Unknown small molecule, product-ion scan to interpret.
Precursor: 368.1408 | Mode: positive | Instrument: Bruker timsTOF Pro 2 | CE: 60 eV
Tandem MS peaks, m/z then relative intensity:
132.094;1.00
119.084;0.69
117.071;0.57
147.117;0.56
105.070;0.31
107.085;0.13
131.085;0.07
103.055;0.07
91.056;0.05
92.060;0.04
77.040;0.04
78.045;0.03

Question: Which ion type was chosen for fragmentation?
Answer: [M+Na]+
Question: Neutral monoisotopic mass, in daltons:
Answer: 345.1511
Question: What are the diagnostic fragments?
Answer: 91.056 = benzyl/tropylium, 77.040 = phenyl
Question: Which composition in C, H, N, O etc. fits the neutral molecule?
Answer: C18H23N3O2S
Question: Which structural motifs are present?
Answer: lactam; thioether; benzene ring
Question: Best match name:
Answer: 1-[(5-{[(4-tert-butylphenyl)methyl]sulfanyl}-1,3,4-oxadiazol-2-yl)methyl]pyrrolidin-2-one
Question: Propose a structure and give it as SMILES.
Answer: c1cc(CSc2nnc(CN3CCCC3=O)o2)ccc1C(C)(C)C
